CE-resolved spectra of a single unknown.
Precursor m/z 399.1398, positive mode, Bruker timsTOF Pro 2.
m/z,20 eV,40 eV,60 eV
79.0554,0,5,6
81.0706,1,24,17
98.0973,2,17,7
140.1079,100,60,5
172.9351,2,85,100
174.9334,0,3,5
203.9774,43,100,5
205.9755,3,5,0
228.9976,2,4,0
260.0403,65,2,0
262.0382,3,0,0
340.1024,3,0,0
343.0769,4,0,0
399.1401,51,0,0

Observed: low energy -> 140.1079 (C8H14NO+) base peak; high energy -> 172.9351 (C4H2BrN2O+) base peak.
{"adduct": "[M+H]+", "fragments": "260.0403 C9H15BrN3O+, 203.9774 C5H7BrN3O+, 172.9351 C4H2BrN2O+, 140.1079 C8H14NO+, 98.0973 C6H12N+, 81.0706 C6H9+", "formula": "C17H27BrN4O2", "smiles": "CC(=O)NC1CCC(N(C)C(=O)c2nn(C(C)(C)C)cc2Br)CC1"}
